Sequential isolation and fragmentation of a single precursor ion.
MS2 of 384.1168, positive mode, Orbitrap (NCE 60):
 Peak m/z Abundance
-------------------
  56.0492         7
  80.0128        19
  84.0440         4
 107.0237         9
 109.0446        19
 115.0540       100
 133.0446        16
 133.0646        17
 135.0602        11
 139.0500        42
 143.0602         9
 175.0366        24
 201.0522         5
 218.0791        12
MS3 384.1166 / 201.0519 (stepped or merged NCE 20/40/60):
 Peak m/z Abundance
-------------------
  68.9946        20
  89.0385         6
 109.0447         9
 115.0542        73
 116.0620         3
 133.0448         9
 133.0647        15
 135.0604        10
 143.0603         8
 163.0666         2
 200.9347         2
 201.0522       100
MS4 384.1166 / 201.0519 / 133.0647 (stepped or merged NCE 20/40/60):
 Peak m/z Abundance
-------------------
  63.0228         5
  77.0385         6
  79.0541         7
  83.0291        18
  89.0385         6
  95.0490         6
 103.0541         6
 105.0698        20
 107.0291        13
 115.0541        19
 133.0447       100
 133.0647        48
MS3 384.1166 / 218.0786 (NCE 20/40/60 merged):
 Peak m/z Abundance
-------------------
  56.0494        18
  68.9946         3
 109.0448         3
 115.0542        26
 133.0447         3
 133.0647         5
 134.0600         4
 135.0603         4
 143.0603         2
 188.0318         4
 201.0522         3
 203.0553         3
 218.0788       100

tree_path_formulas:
C17H17F3N3O4+, minus C7H9N3O3 gives C10H8F3O+
C17H17F3N3O4+, minus C7H6N2O3 gives C10H11F3NO+
- Note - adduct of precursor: [M+H]+
- Identify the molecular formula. C17H16F3N3O4
- Can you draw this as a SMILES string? COC(=O)c1cnn(CC(=O)NC2(c3ccc(OC(F)(F)F)cc3)CC2)c1
